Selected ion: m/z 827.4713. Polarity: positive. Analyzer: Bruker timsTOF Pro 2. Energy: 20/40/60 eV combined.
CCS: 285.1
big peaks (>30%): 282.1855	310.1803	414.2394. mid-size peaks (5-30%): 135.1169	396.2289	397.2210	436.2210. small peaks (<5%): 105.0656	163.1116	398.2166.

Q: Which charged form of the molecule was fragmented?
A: [2M+H]+
Q: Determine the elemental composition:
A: C23H31N3O4
Q: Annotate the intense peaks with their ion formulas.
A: 414.2394 C23H32N3O4+; 396.2289 C23H30N3O3+; 310.1803 C20H24NO2+; 282.1855 C19H24NO+; 163.1116 C11H15O+; 135.1169 C10H15+
Q: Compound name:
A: 2-[(adamantan-1-yl)formamido]-N-[(1S)-1-carbamoyl-2-hydroxyethyl]-3-phenylpropanamide
Q: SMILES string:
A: NC(=O)C(CO)NC(=O)C(Cc1ccccc1)NC(=O)C12CC3CC(CC(C3)C1)C2
